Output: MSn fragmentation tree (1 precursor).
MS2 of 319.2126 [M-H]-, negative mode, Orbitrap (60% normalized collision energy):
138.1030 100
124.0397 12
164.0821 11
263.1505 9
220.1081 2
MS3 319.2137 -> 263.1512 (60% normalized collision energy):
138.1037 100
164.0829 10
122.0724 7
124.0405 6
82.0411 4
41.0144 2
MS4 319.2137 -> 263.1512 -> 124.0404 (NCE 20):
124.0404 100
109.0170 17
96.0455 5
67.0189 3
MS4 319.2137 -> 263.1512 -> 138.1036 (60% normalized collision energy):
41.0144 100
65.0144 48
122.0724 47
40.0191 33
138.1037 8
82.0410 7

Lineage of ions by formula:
C17H27N4O2- -(C4H8)-> C13H19N4O2- -(C7H13N3)-> C6H6NO2-
C17H27N4O2- -(C4H8)-> C13H19N4O2- -(C6H7NO2)-> C7H12N3-
formula	C17H28N4O2
smiles	CN1CC(C(=O)Nc2cc(C(C)(C)C)nn2C(C)(C)C)CC1=O
